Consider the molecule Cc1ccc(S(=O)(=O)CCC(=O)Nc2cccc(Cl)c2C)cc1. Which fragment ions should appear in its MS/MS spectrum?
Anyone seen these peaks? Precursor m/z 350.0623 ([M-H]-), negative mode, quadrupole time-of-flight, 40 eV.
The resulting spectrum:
30-100%: 155.017 91.056
5-30%: 107.051 63.964
CCS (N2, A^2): 171.8
